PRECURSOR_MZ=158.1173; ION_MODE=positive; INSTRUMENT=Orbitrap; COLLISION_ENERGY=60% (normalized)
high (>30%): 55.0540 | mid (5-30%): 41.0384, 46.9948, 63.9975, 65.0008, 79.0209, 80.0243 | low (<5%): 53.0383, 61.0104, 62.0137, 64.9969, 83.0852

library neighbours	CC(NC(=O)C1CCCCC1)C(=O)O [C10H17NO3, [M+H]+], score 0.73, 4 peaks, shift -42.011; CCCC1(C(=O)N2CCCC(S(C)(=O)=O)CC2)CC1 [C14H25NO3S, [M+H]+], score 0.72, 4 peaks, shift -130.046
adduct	[M+H]+
neutral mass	157.1103
candidate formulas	C8H15NO2 (-1.6 ppm)
formula	C8H15NO2
fragments	83.0852 C6H11+, 55.0540 C4H7+, 41.0384 C3H5+
groups	carboxylic acid; secondary amine
smiles	N(CC(=O)O)C1CCCCC1
name	N-cyclohexylglycine
